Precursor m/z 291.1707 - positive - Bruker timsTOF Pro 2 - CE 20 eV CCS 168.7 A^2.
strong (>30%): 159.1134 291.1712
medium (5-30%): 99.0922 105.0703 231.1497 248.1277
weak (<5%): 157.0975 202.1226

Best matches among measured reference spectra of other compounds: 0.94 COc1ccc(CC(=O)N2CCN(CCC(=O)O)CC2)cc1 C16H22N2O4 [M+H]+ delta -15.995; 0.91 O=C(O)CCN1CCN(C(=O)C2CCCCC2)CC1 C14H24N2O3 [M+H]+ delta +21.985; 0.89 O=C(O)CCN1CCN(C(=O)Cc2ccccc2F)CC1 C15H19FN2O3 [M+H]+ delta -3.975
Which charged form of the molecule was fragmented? [M+H]+
Which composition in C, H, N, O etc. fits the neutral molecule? C16H22N2O3
Major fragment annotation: 248.1277 C14H18NO3+; 231.1497 C14H19N2O+; 202.1226 C13H16NO+; 159.1134 C7H15N2O2+; 105.0703 C8H9+; 99.0922 C5H11N2+
Which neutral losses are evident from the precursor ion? C2H4O2 (acetic acid) to 231.1497
Structure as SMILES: Cc1ccccc1CC(=O)N1CCN(CCC(=O)O)CC1
